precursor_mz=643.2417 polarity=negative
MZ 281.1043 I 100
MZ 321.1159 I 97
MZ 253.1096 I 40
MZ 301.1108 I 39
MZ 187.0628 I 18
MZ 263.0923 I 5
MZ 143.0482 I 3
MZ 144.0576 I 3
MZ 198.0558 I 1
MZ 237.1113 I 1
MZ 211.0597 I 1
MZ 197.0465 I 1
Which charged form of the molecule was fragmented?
[2M-H]-
Suggest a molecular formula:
C15H16F2N4O2
PRECURSOR_FORMULA:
C30H31F4N8O4-
Top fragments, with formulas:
301.1108 C15H14FN4O2-, 281.1043 C15H13N4O2-, 253.1096 C14H13N4O-
Translate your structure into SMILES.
C(=O)(c1cccc(-c2ncn[nH]2)c1)N1CCC(O)(C(F)F)CC1
Identify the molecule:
4-(difluoromethyl)-1-[3-(1H-1,2,4-triazol-5-yl)benzoyl]piperidin-4-ol
Which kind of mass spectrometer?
Bruker timsTOF Pro 2
CE:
60 eV
CCS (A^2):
233.2
